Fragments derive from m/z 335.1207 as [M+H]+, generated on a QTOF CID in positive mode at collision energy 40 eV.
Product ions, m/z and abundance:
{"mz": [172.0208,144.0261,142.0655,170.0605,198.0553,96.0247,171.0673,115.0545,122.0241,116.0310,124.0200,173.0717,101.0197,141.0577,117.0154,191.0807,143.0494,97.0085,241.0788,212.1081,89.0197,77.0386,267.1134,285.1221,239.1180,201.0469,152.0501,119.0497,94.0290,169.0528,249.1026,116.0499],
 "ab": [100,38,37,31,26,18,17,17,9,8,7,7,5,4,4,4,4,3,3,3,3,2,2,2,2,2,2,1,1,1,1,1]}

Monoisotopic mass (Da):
334.1129
Precursor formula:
C17H17F2N2O3+
What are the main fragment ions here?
172.0208 C7H4F2NO2+; 170.0605 C11H8NO+; 144.0261 C6H4F2NO+; 142.0655 C10H8N+; 96.0247 C5H3FN+
Any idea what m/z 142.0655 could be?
C10H8N+
Interpret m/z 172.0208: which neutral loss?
C10H13NO
Suggest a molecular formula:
C17H16F2N2O3
Rings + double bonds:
10
Substructure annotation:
amide, benzene ring, pyridine, pyrrolidine
Structure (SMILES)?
O=C(c1ccnc(OC(F)F)c1)N1CCC(Oc2ccccc2)C1
